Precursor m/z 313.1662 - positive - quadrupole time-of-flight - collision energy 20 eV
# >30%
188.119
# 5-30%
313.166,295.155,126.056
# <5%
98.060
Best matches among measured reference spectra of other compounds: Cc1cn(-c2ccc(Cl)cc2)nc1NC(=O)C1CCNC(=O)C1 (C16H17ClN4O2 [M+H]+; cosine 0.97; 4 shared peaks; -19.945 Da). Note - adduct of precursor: [M+H]+. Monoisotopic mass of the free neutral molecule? 312.1586. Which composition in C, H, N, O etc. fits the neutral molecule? C17H20N4O2. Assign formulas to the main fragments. 295.155 C17H19N4O+; 188.119 C11H14N3+; 126.056 C6H8NO2+. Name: N-[3-(3,5-dimethylphenyl)-1H-pyrazol-5-yl]-2-oxopiperidine-4-carboxamide. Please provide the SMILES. Cc1cc(C)cc(-c2cc(NC(=O)C3CCNC(=O)C3)[nH]n2)c1.
